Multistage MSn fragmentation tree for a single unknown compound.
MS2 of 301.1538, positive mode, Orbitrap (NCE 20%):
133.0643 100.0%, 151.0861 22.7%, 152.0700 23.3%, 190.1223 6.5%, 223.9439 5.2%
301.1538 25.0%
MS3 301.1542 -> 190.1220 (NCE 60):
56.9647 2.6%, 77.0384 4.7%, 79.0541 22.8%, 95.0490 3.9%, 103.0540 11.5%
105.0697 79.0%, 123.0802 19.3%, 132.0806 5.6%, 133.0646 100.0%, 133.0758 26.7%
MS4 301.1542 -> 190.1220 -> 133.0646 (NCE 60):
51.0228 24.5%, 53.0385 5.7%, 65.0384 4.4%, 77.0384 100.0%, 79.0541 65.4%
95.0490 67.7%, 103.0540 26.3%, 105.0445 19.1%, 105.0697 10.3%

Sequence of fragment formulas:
C17H21N2O3+ -(C5H5NO2)-> C12H16NO+ -(C3H7N)-> C9H9O+
Which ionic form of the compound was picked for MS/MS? [M+H]+. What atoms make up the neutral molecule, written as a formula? C17H20N2O3. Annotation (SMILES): Cc1ccc(C(=O)NCCCNC(=O)c2ccco2)cc1C. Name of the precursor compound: N-{3-[(3,4-dimethylbenzoyl)amino]propyl}-2-furamide.
